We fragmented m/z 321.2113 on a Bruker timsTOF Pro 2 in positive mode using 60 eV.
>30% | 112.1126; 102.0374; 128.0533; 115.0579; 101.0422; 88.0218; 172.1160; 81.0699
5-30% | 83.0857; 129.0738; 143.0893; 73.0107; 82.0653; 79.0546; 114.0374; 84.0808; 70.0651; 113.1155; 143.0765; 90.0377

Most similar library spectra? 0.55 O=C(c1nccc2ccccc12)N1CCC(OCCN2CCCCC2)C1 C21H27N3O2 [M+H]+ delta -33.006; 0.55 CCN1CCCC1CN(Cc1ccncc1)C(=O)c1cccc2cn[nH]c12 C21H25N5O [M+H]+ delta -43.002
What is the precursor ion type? [M+H]+
Which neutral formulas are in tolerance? C18H34Cl2 (+0.8 ppm), C17H28N4S (+1.7 ppm), C16H30ClFN2O (+3.0 ppm), C16H33ClN2S (-4.0 ppm), C19H26F2N2 (-7.4 ppm); 14 CHNOPSFCl formulas within 10 ppm
Molecular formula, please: C17H28N4S
Q: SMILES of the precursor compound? CCC1(CC)CN(Cc2nnc(C3CC3)n2C2CC2)CCS1
